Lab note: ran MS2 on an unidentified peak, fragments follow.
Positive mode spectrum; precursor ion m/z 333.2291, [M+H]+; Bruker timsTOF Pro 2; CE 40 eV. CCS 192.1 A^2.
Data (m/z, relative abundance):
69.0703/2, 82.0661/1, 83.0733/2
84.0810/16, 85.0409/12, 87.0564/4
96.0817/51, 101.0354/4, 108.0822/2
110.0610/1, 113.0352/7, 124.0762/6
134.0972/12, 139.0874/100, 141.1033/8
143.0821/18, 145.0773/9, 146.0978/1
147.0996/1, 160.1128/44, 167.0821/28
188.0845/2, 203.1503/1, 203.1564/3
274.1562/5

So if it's [M+H]+, the molecule itself is 333.2291 - 1.0073 = 332.2218 Da.
Against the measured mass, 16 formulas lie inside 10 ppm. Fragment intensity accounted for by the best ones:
C15H29FN4O3 -1.6 ppm, 70%
C18H28N4O2 +1.8 ppm, 100%
C16H33N2O3P -3.2 ppm, 70%
C11H25FN10O +6.4 ppm, 75%
C15H32N4O2S -8.3 ppm, 69%
m/z 101.0354 fits C3H5N2O2+ from C18H28N4O2 but has no sub-formula in C11H25FN10O.
C18H28N4O2 explains the most fragment signal, so it is taken as the formula (+1.8 ppm, 7 rings plus double bonds).
Peak-by-peak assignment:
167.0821 C8H11N2O2+, loss of C10H18N2
160.1128 C11H14N+, loss of C7H15N3O2
143.0821 C6H11N2O2+, loss of C12H18N2
141.1033 C7H13N2O+, loss of C11H16N2O
139.0874 C7H11N2O+, loss of C11H18N2O
134.0972 C9H12N+, loss of C9H17N3O2
96.0817 C6H10N+, loss of C12H19N3O2
85.0409 C3H5N2O+, loss of C15H24N2O
84.0810 C5H10N+, loss of C13H19N3O2; tetrahydropyridinium (piperidine type)
Likely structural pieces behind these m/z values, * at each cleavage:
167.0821 *C(=O)NC(=O)CN1CCC(*)CC1
143.0821 *CC(=O)NC(=O)NCCC
96.0817 *CN1CCC(*)CC1
85.0409 *CCNC(=O)N*
Everything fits O=C(CN1CCC(Nc2ccc(C)cc2)CC1)NC(=O)NCCC, a C18H28N4O2 molecule.
